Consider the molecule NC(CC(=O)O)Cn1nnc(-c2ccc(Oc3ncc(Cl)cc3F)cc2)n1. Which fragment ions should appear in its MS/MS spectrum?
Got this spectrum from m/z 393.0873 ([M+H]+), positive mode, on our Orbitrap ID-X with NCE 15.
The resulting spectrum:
84.0440 / 0.054 | 88.0389 / 0.025 | 99.0548 / 0.044 | 102.0545 / 0.432 | 219.1004 / 0.112 | 305.0602 / 0.093 | 365.0813 / 1.000
